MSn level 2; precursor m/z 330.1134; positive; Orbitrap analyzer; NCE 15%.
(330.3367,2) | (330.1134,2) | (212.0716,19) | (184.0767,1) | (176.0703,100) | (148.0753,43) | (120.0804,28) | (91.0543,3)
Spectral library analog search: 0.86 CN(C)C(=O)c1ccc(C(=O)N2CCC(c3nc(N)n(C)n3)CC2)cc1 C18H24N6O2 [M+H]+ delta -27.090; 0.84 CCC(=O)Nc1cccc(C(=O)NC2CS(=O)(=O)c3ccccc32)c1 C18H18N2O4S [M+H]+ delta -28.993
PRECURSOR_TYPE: [M+H]+
What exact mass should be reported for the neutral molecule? 329.1063
Formula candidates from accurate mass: C18H16FNO4 (-0.6 ppm), C10H20FN3O6S (+1.3 ppm), C11H16FN7O2S (-2.7 ppm); 32 CHNOPSFCl formulas within 5 ppm
What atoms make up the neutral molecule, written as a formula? C18H16FNO4
Structure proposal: C(OC(=O)CNC(=O)Cc1ccccc1)C(=O)c1ccc(F)cc1
